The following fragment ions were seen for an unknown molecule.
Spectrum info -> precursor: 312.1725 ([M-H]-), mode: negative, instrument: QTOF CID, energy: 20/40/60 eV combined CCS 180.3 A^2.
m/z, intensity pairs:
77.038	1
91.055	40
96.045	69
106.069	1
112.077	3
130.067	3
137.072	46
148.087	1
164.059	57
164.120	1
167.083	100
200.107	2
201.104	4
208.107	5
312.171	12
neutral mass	313.1790
formula	C18H23N3O2
rdbe	9
smiles	CCN(CCc1ccccc1)C(=O)Nc1c(C)noc1C1CC1
